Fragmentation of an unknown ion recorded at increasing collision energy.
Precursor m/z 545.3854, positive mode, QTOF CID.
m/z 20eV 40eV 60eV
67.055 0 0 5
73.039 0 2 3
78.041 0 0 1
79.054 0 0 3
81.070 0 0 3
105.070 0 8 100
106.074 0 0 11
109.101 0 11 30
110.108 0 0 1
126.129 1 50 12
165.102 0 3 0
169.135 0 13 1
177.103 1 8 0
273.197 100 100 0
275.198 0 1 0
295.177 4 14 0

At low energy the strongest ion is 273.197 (C17H25N2O+), but at high energy 105.070 (C8H9+) outgrows it.
What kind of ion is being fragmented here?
[2M+H]+
Major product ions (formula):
273.197 C17H25N2O+; 169.135 C9H17N2O+; 126.129 C8H16N+; 109.101 C8H13+; 105.070 C8H9+
What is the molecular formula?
C17H24N2O
Any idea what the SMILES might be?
c1(C(C)NC(=O)NCCC2=CCCCC2)ccccc1
Known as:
3-[2-(cyclohex-1-en-1-yl)ethyl]-1-(1-phenylethyl)urea
